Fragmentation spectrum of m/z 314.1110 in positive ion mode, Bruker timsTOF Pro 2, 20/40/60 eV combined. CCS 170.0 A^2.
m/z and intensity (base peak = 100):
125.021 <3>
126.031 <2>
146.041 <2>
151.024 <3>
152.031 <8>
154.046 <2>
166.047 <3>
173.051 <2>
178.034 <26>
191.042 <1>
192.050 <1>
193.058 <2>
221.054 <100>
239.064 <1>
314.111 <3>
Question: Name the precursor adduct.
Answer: [M+H]+
Question: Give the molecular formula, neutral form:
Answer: C17H13F2N3O
Question: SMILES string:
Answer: c1(-n2nc(C(=O)N(CC#C)CC#C)cc2C)ccc(F)cc1F
